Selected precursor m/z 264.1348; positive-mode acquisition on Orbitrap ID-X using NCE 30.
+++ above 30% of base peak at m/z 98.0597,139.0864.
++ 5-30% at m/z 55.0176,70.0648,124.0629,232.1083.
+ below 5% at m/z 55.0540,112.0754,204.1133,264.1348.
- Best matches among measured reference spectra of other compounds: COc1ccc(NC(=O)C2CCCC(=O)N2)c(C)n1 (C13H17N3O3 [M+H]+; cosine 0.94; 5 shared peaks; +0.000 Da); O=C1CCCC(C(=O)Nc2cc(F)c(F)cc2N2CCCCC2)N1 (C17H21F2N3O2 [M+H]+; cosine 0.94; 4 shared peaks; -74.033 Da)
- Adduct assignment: [M+H]+
- Which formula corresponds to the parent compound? C13H17N3O3
- What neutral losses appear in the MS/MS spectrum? CH4O (methanol) to 232.1083
- Unsaturation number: 7
- Exam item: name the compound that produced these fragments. (2R)-N-(2-methoxy-5-methylpyridin-3-yl)-6-oxopiperidine-2-carboxamide
- Structure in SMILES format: COc1ncc(C)cc1NC(=O)C1CCCC(=O)N1
